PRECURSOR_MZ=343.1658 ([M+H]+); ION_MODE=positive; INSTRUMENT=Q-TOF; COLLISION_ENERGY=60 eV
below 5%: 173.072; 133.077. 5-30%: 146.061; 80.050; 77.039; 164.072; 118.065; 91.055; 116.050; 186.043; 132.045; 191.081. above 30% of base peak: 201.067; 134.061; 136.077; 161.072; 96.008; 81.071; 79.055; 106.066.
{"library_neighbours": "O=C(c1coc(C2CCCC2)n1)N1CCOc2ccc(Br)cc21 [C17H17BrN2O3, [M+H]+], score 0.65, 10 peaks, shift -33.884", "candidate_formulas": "C13H28Cl2N4O2 (-1.2 ppm), C19H22N2O4 (+1.7 ppm), C16H23FN2O5 (-1.7 ppm); 55 CHNOPSFCl formulas within 10 ppm", "formula": "C19H22N2O4", "name": "ethyl 2-(N-methyl-2-cyclopentyl-1,3-oxazole-4-amido)benzoate", "smiles": "c1(C(=O)OCC)ccccc1N(C)C(=O)c1coc(C2CCCC2)n1"}
